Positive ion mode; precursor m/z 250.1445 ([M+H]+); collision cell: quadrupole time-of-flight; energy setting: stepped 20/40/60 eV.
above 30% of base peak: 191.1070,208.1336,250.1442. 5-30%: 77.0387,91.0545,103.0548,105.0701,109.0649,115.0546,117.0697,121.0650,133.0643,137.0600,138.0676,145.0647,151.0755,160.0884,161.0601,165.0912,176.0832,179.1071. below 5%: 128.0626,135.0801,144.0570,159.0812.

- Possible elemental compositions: C11H20FNO4 (-1.7 ppm), C14H19NO3 (+2.9 ppm), C12H21F2NS (+3.8 ppm), C8H20N5O2P (+7.1 ppm); 8 CHNOPSFCl formulas within 10 ppm
- Formula: C14H19NO3
- Loss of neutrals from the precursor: C2H2O (ketene) to 208.1336
- Name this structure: 1-[3-(3,5-dimethoxyphenyl)pyrrolidin-1-yl]ethan-1-one
- Structure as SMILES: c1c(OC)cc(OC)cc1C1CCN(C(C)=O)C1
